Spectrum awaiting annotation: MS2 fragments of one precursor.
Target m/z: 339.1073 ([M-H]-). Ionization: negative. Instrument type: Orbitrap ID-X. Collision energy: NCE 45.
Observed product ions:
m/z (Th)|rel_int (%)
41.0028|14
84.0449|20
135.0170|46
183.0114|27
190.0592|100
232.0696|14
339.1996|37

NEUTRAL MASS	340.1147
FRAGMENTS	190.0592 C7H7F3N3-, 135.0170 C4H2F3N2-, 84.0449 C4H6NO-
FORMULA	C15H15F3N4O2
RDBE	9
SMILES	O=C(CCc1ccc(=O)[nH]c1)N1CCn2nc(C(F)(F)F)cc2C1
